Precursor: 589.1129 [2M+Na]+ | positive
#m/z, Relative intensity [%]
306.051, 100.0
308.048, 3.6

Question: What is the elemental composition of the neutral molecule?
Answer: C13H14ClNO4
Question: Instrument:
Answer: Bruker timsTOF Pro 2
Question: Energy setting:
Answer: 20 eV
Question: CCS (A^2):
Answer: 224.9
